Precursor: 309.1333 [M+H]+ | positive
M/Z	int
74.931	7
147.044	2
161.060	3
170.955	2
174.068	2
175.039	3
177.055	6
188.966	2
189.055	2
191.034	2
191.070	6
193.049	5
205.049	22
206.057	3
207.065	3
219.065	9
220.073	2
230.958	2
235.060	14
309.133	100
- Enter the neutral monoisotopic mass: 308.1260
- Possible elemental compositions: C12H16F4N4O (0.0 ppm), C16H20O6 (+0.1 ppm), C9H20N6O4S (-2.1 ppm), C11H21ClN4O4 (+2.9 ppm); 19 CHNOPSFCl formulas within 5 ppm
- Elemental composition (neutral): C16H20O6
- What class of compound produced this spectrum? Phenylpropanoids and polyketides > Coumarins and derivatives
- Where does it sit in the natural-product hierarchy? Shikimates and Phenylpropanoids; Coumarins; Simple coumarins
- Give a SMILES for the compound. O(C)c1c(CC(O)C(C)(C)O)c(OC)cc2oc(=O)ccc12
- Structure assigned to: Ent-toddalolactone
- Instrument: Orbitrap ID-X
- Collision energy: merged NCE 20/60
